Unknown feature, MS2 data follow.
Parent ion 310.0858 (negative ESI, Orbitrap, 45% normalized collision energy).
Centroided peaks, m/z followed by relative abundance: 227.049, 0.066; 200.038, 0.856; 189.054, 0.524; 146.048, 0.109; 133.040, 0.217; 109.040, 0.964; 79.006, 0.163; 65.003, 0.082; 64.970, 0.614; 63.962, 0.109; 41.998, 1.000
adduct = [M-H]-
fragments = 200.038 C8H10NO3S-; 109.040 C5H5N2O-; 64.970 HO2S-
formula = C13H17N3O4S
smiles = CC(C)CNS(=O)(=O)c1ccc(-c2nnc(C3CC3)o2)o1
name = 5-(5-CYCLOPROPYL-1,3,4-OXADIAZOL-2-YL)-N-(2-METHYLPROPYL)FURAN-2-SULFONAMIDE
